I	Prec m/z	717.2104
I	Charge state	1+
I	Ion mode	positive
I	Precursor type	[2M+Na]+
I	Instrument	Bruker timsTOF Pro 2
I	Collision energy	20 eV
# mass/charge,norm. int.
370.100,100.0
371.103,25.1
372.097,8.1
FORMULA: C17H18FN3O2S
